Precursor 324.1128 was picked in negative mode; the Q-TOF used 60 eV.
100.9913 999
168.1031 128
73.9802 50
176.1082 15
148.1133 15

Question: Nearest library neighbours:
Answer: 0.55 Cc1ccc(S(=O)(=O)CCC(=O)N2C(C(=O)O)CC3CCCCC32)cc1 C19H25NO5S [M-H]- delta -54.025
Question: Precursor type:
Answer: [M-H]-
Question: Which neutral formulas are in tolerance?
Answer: C15H20ClN3O3 (+2.3 ppm), C15H20ClF4N (-6.0 ppm), C18H16FN3O2 (-7.9 ppm), C12H24ClN3O3S (-8.0 ppm); 46 CHNOPSFCl formulas within 10 ppm
Question: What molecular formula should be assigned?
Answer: C15H20ClN3O3
Question: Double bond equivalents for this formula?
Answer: 7
Question: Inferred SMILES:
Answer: O=C(O)C1CC2CCCCC2N1C(=O)CCn1cc(Cl)cn1
Question: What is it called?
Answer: 1-[3-(4-chloro-1H-pyrazol-1-yl)propanoyl]-octahydro-1H-indole-2-carboxylic acid
